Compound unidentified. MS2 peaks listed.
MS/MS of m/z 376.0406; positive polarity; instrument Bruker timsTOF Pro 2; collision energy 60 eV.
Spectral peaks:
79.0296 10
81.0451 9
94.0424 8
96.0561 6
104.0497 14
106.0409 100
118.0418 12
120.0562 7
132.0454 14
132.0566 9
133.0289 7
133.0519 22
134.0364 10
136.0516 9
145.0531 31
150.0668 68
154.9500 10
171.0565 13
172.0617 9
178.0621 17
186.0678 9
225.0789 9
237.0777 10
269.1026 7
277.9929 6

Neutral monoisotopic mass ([M+H]+): 376.0406 - 1.0073 = 375.0333 Da
Elemental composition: C15H14BrN5O2, +0.6 ppm, RDBE 11.
Proposed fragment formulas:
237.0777 C13H9N4O+, loss of C2H6BrNO
186.0678 C10H8N3O+, loss of C5H7BrN2O
172.0617 C8H6N5+, loss of C7H9BrO2
171.0565 C10H7N2O+, loss of C5H8BrN3O
154.9500 C6H4Br+, loss of C9H11N5O2
145.0531 C7H5N4+, loss of C8H10BrNO2
106.0409 C5H4N3+, loss of C10H11BrN2O2
81.0451 C4H5N2+, loss of C11H10BrN3O2
79.0296 C4H3N2+, loss of C11H12BrN3O2
Cleaved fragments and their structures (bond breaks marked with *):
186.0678 *Nc1cc(Oc2ccccc2*)ncn1
172.0617 *Cn1cc(Nc2cc(*)ncn2)cn1
171.0565 *c1cc(Oc2ccccc2*)ncn1
154.9500 *c1ccccc1Br
Everything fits OCCn1cc(Nc2cc(Oc3ccccc3Br)ncn2)cn1, a C15H14BrN5O2 molecule.
